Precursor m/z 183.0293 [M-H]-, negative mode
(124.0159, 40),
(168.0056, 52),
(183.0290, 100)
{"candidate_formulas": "C6H10F2O2S (-2.1 ppm), C8H8O5 (-3.2 ppm), C9H9FOS (+4.1 ppm)", "formula": "C8H8O5", "precursor_ion": "C8H7O5-", "neutral_losses": "CH3 (a methyl radical) to 168.0056", "name": "2,3-Dihydroxy-4-methoxybenzoic acid", "smiles": "COc1ccc(C(=O)O)c(O)c1O", "instrument": "Orbitrap ID-X", "collision_energy": "NCE 20%"}
